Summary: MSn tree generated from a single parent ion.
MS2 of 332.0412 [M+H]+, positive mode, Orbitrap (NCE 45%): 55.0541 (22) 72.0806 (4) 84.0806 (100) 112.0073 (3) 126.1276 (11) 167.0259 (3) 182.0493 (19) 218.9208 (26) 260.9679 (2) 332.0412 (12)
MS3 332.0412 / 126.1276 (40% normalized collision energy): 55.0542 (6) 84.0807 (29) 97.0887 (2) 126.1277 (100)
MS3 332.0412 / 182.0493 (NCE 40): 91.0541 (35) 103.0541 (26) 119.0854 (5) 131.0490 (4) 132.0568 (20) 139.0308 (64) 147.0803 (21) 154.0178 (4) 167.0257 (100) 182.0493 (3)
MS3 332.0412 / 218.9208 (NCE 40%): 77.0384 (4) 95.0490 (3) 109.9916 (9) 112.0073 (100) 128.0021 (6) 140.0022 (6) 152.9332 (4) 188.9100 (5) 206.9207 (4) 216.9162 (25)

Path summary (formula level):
C14H20BrClNO+, minus C6H4BrClO gives C8H16N+
C14H20BrClNO+, minus C4H9BrN gives C10H11ClO+
C14H20BrClNO+, minus C7H15N gives C7H5BrClO+
Proposed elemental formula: C14H19BrClNO. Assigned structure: Clc1cc(Br)ccc1OCCCCN1CCCC1.
